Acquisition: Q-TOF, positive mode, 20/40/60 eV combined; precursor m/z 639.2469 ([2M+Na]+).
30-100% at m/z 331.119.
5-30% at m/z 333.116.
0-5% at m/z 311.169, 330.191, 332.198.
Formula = C16H21ClN2O2
